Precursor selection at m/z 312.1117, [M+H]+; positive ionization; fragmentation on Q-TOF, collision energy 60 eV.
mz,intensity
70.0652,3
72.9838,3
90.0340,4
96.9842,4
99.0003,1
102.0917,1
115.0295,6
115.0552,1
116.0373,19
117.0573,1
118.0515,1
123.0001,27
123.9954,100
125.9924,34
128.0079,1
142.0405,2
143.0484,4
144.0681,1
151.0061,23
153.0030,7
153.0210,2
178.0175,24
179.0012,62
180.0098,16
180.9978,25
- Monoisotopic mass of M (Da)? 311.1037
- Precursor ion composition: C14H19ClN3O3+
- Formula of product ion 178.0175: C8H5ClN3+
- Proposed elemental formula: C14H18ClN3O3
- Ring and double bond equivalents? 7
- Annotated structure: COCCN(CCOC)C(=O)c1n[nH]c2ccc(Cl)cc12
